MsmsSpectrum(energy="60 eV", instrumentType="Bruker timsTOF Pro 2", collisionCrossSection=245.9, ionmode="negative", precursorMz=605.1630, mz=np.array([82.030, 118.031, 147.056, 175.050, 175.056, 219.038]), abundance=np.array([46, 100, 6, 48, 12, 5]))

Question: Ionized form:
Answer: [2M-H]-
Question: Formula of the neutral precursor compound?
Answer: C14H13N3O5
Question: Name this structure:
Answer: 2-{[3-(5-methyl-1,2-oxazole-3-amido)phenyl]formamido}acetic acid
Question: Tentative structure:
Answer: Cc1cc(C(=O)Nc2cccc(C(=O)NCC(=O)O)c2)no1
